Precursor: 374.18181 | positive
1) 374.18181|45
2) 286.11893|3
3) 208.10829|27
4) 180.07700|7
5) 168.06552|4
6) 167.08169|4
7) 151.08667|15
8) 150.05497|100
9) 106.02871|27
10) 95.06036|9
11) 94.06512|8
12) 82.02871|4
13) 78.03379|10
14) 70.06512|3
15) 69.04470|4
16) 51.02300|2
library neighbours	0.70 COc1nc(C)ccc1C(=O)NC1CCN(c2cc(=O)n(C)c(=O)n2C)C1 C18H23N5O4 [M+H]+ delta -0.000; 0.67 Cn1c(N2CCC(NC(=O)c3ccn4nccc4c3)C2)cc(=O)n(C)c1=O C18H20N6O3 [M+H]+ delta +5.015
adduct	[M+H]+
formula	C18H23N5O4
fragments	208.10829 C10H14N3O2+; 150.05497 C8H8NO2+; 106.02871 C6H4NO+
groups	secondary amine; pyridine; pyrrolidine; pyrimidine
smiles	Cn1c(N2CCC(NCc3cc4c(cn3)OCCO4)C2)cc(=O)n(C)c1=O
instrument	Orbitrap ID-X
collision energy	merged NCE 20/45/60
